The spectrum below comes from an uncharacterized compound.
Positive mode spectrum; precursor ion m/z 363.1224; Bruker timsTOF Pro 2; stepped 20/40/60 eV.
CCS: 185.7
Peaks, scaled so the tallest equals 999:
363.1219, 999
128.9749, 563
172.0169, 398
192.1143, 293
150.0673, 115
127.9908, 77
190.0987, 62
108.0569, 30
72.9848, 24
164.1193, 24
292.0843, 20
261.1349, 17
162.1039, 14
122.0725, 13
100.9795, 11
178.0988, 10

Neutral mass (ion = [M+H]+): 363.1224 - 1.0073 = 362.1151 Da.
Candidate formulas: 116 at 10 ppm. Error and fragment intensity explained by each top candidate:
C10H19ClN10OS -0.4 ppm, 100%
C11H22F3N4O2PS -0.5 ppm, 100%
C17H19ClN4O3 +1.5 ppm, 100%
C16H19N4O4P +2.0 ppm, 100%
C15H24ClN2O4P -3.0 ppm, 100%
C16H19N4O4P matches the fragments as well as C17H19ClN4O3; still, the formula is C17H19ClN4O3 (+1.5 ppm, RDBE 10).
Annotated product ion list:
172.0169 C7H7ClNO2+, loss of C10H13N3O
128.9749 C5H2ClO2+, loss of C12H18N4O
127.9908 C5H3ClNO+, loss of C12H17N3O2
The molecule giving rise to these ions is O=C(c1ccc(Cl)o1)N1CCOC(c2ccnc(N3CCCC3)n2)C1 (C17H19ClN4O3).
